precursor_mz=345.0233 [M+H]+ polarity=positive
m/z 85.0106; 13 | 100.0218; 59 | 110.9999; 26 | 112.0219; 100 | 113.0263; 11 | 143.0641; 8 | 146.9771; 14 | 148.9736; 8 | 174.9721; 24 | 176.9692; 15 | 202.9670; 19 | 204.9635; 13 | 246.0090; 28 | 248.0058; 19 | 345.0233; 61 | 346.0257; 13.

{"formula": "C14H14Cl2N2O2S", "fragments": "246.0090 C10H10Cl2NO2+; 143.0641 C6H11N2S+; 112.0219 C5H6NS+; 110.9999 C6H4Cl+; 100.0218 C4H6NS+", "smiles": "Cc1ncsc1CN(C)C(C(=O)O)c1cccc(Cl)c1Cl", "instrument": "Bruker timsTOF Pro 2", "collision_energy": "stepped 20/40/60 eV", "ccs": "173.0"}
